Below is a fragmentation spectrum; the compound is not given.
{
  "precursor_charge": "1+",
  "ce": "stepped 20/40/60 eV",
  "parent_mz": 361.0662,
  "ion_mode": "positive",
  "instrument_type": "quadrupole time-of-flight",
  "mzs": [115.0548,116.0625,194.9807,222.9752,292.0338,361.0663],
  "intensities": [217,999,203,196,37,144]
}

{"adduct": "[M+H]+", "formula": "C16H17BrN4O", "groups": "amide; benzene ring; pyrrolidine; aryl bromide", "name": "1-{1-[1-(2-bromophenyl)cyclopropanecarbonyl]pyrrolidin-3-yl}-1H-1,2,4-triazole", "smiles": "O=C(N1CCC(n2cncn2)C1)C1(c2ccccc2Br)CC1"}
